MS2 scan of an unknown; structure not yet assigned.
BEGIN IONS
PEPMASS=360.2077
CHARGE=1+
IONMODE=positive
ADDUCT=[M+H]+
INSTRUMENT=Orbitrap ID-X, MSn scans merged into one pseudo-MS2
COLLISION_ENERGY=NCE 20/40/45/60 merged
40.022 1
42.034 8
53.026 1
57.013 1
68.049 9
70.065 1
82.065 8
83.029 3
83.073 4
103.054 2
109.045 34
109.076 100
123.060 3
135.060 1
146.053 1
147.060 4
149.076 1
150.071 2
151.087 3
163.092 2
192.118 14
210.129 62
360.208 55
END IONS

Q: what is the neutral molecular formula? C20H26FN3O2
functional_groups: amide, alcohol, benzene ring, pyrrolidine, pyrazole, aryl fluoride
Annotation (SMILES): Cc1n[nH]c(C)c1CCC(=O)N1CCC(CO)(Cc2ccc(F)cc2)C1
